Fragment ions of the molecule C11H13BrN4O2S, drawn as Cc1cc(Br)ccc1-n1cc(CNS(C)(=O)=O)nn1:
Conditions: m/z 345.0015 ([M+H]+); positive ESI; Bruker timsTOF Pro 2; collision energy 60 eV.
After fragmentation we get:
89.040|0.17 115.056|0.37 115.060|0.11 141.059|0.11
142.065|1.00 143.076|0.41
